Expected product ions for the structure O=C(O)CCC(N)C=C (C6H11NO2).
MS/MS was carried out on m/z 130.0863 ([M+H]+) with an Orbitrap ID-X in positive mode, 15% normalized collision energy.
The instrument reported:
large, >30%: m/z 71.0492, 113.0601
medium, 5-30%: m/z 67.0543, 130.0867
small, <5%: m/z 95.0494, 43.0180
